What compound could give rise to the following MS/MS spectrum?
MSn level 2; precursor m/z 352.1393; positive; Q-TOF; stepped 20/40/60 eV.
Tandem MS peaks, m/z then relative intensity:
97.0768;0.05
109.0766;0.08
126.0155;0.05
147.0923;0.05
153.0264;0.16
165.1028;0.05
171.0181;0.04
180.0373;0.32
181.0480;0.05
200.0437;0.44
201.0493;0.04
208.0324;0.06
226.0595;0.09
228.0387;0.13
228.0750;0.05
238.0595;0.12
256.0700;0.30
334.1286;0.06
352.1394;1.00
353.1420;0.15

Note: [M+H]+ assumed; M = 352.1393 - 1.0073 = 351.1320 Da.
With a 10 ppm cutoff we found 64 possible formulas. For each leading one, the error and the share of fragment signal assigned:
C12H18N9O2P -0.2 ppm, 93%
C11H22FN7OS2 +2.5 ppm, 93%
C11H22N5O6P +3.6 ppm, 91%
C16H16F3N5O +3.8 ppm, 93%
C10H18FN7O6 +5.0 ppm, 91%
Fragment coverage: C16H16F3N5O equals C12H18N9O2P. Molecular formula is C16H16F3N5O (+3.8 ppm, RDBE 10).
Explained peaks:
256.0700 C11H9F3N3O+, loss of C5H8N2
238.0595 C11H7F3N3+, loss of C5H10N2O
228.0387 C9H5F3N3O+, loss of C7H12N2
226.0595 C10H7F3N3+, loss of C6H10N2O
200.0437 C8H5F3N3+, loss of C8H12N2O
180.0373 C8H4F2N3+, loss of C8H13FN2O
153.0264 C7H3F2N2+, loss of C9H14FN3O
Bond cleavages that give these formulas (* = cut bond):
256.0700 *C1OCCC1Nc1nc(C(F)(F)F)ccc1C#N
226.0595 *CCC(*)Nc1nc(C(F)(F)F)ccc1C#N
200.0437 *C(*)Nc1nc(C(F)(F)F)ccc1C#N
Compound: Cc1nn(C)cc1C1OCCC1Nc1nc(C(F)(F)F)ccc1C#N; Formula: C16H16F3N5O
Stereoisomers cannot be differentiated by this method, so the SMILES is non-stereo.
